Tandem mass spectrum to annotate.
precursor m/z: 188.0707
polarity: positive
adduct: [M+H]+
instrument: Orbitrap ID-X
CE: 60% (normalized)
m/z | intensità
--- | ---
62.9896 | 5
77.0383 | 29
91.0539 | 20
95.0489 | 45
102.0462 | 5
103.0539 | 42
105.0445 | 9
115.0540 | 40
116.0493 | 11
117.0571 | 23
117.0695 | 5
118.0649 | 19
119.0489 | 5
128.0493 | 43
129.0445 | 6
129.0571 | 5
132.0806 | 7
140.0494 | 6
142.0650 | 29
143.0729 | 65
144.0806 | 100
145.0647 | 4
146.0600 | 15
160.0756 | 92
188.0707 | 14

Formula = C11H9NO2
Class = Organoheterocyclic compounds / Quinolines and derivatives
Groups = carboxylic acid, benzene ring, pyridine
Smiles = Cc1cc(C(=O)O)c2ccccc2n1
